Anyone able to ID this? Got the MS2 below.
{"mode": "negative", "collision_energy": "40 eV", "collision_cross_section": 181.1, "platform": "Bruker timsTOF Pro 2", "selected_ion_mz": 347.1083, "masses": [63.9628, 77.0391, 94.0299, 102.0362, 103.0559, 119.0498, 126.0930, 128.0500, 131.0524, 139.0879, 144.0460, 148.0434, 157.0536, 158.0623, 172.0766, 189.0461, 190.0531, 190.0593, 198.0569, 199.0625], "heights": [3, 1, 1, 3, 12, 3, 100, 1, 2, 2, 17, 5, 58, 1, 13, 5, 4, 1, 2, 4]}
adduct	[M-H]-
precursor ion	C17H19N2O4S-
formula	C17H20N2O4S
smiles	O=C(CS(=O)(=O)Cc1cc(-c2ccccc2)on1)NC1CCCC1
